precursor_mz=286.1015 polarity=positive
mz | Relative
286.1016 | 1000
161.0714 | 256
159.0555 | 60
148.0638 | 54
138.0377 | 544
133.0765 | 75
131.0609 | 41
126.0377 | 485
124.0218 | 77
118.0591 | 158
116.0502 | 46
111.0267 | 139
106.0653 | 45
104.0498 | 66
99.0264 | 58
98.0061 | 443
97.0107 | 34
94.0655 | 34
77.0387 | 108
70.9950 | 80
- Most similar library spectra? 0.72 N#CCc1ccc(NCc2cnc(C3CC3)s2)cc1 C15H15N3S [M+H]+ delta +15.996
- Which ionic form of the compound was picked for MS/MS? [M+H]+
- Candidate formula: C15H15N3OS
- Substructures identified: lactam; aniline nitrogen; benzene ring; thiazole
- Write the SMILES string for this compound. O=C1NCc2c(NCc3scnc3C3CC3)cccc21
- Instrument: Bruker timsTOF Pro 2
- Which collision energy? stepped 20/40/60 eV
- CCS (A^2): 172.1
